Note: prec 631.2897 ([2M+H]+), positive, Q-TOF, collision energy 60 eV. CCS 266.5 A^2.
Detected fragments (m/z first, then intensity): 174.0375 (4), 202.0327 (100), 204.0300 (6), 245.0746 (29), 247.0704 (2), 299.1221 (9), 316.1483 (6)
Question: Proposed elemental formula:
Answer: C17H21N3OS
Question: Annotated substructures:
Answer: amide; secondary amine; benzene ring; piperazine; thiazole
Question: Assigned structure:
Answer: c1sc(C)nc1-c1ccc(C(=O)N2CCNC(C)(C)C2)cc1
